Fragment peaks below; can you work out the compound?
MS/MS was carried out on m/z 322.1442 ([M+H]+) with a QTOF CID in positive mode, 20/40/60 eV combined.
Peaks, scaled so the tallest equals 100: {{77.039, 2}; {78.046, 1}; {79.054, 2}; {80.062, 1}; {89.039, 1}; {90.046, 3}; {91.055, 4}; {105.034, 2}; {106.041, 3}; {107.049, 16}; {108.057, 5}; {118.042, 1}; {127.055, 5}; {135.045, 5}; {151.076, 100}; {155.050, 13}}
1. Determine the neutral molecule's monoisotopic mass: 321.1365
2. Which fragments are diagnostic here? 107.049 = hydroxybenzyl, 105.034 = benzoyl, 91.055 = benzyl/tropylium, 77.039 = phenyl
3. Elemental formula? C20H19NO3
4. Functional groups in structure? amide, methoxy, benzene ring
5. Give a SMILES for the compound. c1cc(OC)c(OC)cc1CNC(=O)c1ccc2ccccc2c1
